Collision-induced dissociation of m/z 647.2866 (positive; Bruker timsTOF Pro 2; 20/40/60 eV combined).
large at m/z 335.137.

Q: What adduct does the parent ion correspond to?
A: [2M+Na]+
Q: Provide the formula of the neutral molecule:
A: C18H20N2O3
Q: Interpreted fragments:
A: 335.137 C18H20N2NaO3+
